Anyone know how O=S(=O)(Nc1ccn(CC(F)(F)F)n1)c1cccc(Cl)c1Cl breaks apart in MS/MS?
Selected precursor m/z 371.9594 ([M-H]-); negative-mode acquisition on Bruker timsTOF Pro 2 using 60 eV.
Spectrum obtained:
287.938(45)  253.981(22) [C9H5ClN3O2S-]  248.929(24)  208.922(20)  175.008(15)  151.009(19)  144.962(100) [C6H3Cl2-]  96.026(29)  94.041(24) [C4H4N3-]  92.026(37) [C4H2N3-]  81.034(36)  77.965(30) [NO2S-]
CCS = 171.7
